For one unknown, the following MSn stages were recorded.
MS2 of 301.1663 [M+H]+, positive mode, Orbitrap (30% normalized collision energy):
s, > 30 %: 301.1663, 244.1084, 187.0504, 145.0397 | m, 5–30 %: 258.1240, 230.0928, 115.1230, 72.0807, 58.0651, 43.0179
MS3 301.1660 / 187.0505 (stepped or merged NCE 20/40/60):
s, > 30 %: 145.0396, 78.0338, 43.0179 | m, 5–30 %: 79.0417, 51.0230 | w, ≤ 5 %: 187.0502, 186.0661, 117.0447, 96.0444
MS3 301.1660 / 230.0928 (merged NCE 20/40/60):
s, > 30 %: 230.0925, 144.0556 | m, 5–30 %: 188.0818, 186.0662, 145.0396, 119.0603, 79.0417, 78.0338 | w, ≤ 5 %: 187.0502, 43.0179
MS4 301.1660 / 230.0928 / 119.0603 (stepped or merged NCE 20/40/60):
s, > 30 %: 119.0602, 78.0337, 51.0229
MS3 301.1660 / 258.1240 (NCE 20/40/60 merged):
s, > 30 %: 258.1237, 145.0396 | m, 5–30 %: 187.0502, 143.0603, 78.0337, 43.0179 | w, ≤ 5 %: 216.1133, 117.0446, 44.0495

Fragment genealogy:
C16H21N4O2+, minus C6H14N2 gives C10H7N2O2+
C16H21N4O2+, minus C4H9N gives C12H12N3O2+, minus C5H5NO2 gives C7H7N2+
C16H21N4O2+, minus C2H5N gives C14H16N3O2+
What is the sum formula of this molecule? C16H20N4O2. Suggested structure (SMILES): Cc1onc(-c2cccnc2)c1C(=O)N1CCCN(C)CC1.
